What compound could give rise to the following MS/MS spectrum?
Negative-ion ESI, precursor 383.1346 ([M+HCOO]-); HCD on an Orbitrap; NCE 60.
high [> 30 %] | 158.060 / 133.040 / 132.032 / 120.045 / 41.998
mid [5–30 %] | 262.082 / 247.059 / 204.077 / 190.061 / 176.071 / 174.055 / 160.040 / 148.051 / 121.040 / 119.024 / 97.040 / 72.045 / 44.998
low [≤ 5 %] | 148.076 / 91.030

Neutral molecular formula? C18H18N4O3. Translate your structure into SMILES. CCc1nnc(-c2ccc(=O)n(CC(=O)Nc3ccc(C)cc3)c2)o1. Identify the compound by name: 2-[5-(5-ETHYL-1,3,4-OXADIAZOL-2-YL)-2-OXO-1,2-DIHYDROPYRIDIN-1-YL]-N-(4-METHYLPHENYL)ACETAMIDE.
